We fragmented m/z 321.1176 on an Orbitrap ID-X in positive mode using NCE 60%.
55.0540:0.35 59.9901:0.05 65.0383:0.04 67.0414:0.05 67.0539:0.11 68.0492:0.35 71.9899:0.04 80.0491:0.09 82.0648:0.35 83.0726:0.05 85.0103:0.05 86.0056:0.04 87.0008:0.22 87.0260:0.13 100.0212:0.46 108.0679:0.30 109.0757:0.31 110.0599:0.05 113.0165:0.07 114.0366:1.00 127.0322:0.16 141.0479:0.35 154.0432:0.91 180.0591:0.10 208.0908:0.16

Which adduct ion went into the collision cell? [M+H]+. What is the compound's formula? C15H17FN4OS. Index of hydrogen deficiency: 9. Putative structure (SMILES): Fc1ccc(OCC2CCN(c3nc(C4CC4)ns3)C2)nc1.
